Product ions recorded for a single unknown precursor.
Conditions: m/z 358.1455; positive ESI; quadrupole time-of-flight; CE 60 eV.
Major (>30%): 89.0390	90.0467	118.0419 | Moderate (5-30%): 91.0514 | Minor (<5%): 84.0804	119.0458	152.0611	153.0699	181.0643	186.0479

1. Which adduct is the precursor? [M+H]+
2. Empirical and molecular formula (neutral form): C20H20FNO4
3. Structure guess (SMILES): O=C(O)C1CCCCN1C(=O)c1cccc(COc2cccc(F)c2)c1
